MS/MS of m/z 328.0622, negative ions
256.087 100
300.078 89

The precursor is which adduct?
[M+Cl]-
State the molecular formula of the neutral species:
C12H12FN5O3
What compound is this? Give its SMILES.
C#CC1(CO)OC(n2cnc3c(N)nc(F)nc32)CC1O
Putative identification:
Islatravir
Instrument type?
Orbitrap ID-X
CE:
NCE 60
